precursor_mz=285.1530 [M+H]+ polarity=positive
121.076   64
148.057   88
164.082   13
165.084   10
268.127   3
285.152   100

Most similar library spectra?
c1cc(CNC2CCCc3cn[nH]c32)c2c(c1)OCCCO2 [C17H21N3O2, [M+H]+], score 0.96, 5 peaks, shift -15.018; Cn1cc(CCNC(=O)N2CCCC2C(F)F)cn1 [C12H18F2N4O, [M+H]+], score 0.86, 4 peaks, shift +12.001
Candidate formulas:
C11H23F2N2O2P (-2.8 ppm), C13H18F2N4O (+3.0 ppm), C11H24O8 (-4.9 ppm), C8H21FN6O2S (+9.3 ppm); 20 CHNOPSFCl formulas within 10 ppm
Chemical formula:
C13H18F2N4O
What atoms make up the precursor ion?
C13H19F2N4O+
Assign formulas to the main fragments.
165.084 C6H11F2N2O+, 164.082 C8H10N3O+, 148.057 C6H8F2NO+, 121.076 C7H9N2+
Propose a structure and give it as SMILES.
O=C(NC1CCc2[nH]ncc2C1)N1CCCC1C(F)F
Chemical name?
(2S)-2-(difluoromethyl)-N-(4,5,6,7-tetrahydro-1H-indazol-5-yl)pyrrolidine-1-carboxamide
Which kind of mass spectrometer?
Bruker timsTOF Pro 2
Which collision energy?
20 eV
CCS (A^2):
166.6
